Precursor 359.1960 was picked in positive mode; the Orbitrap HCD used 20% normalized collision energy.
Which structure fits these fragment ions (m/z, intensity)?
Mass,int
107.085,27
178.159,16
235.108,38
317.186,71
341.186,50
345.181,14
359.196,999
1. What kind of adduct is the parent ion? [M+H]+
2. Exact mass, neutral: 358.1893
3. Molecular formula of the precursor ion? C20H27N2O4+
4. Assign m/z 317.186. C18H25N2O3+
5. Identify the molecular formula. C20H26N2O4
6. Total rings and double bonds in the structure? 9
7. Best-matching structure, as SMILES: c1cc(C(=O)OC)cc(C(=O)N2CC(C)(C)OC3(CC4CCC3C4)C2)n1
